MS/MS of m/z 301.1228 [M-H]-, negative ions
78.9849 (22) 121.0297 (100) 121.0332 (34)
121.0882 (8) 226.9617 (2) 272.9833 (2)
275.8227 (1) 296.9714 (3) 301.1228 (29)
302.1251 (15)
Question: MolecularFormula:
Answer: C13H22N2O4S
Question: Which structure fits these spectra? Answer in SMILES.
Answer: CC1CC1N1CC(NC(=O)C(C)(C)S(C)(=O)=O)CC1=O
Question: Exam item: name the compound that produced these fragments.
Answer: 2-methanesulfonyl-2-methyl-N-[1-(2-methylcyclopropyl)-5-oxopyrrolidin-3-yl]propanamide
Question: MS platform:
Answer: Bruker timsTOF Pro 2
Question: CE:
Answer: stepped 20/40/60 eV
Question: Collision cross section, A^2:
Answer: 192.1
